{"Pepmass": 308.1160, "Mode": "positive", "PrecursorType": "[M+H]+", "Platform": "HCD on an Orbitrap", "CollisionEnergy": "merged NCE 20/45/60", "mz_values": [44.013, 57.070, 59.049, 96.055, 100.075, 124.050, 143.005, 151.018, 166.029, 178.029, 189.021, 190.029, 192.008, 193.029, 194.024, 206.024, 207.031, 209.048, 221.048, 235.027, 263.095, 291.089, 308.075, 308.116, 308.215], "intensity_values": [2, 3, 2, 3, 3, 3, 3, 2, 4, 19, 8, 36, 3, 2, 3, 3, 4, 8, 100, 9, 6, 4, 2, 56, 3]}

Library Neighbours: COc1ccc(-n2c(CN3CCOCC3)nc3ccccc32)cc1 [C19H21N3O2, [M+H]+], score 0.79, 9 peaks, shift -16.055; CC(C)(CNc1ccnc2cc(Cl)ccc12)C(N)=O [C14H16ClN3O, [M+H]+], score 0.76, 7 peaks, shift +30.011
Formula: C15H18ClN3O2
Fragments: 291.089 C15H16ClN2O2+; 263.095 C14H16ClN2O+; 221.048 C11H10ClN2O+; 209.048 C10H10ClN2O+; 189.021 C10H6ClN2+
Rdbe: 8
Smiles: CC(C)(CNc1c(Cl)cnc2ccc(OC)cc12)C(N)=O
